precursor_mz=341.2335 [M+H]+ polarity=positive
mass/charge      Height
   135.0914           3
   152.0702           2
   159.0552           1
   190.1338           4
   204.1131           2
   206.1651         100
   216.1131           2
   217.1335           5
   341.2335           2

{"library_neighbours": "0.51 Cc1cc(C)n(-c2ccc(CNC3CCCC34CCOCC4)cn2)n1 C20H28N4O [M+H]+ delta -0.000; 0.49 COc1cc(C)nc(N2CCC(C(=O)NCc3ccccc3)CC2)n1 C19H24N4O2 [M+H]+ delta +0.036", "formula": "C20H28N4O", "fragments": "217.1335 C13H17N2O+, 206.1651 C12H20N3+, 190.1338 C11H16N3+", "groups": "amide, tertiary amine, benzene ring, piperidine, pyrazole", "smiles": "c1cc(NC(=O)C(CC)N2CCC(c3ccn(C)n3)CC2)ccc1C", "instrument": "Orbitrap ID-X", "collision_energy": "NCE 30%"}
